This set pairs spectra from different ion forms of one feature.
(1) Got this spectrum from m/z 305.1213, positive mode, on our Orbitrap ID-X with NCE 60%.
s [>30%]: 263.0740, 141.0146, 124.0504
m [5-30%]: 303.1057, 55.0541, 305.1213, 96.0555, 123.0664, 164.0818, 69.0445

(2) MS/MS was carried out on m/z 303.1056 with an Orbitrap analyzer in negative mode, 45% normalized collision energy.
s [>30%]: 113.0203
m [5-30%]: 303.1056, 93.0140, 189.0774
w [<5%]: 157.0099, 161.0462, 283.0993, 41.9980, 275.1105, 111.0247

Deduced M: 304.1140 from 305.1213 as [M+H]+, 304.1129 from 303.1056 as [M-H]-.
MolecularFormula: C15H14F2N4O. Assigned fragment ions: from the [M-H]- precursor, 283.0993 C15H12FN4O-; 189.0774 C9H9N4O-; 161.0462 C7H5N4O-; 113.0203 C6H3F2-; 93.0140 C6H2F-. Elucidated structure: c1nc(N2CCCC2)ncc1NC(=O)c1cc(F)cc(F)c1. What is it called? 3,5-DIFLUORO-N-[2-(PYRROLIDIN-1-YL)PYRIMIDIN-5-YL]BENZAMIDE.
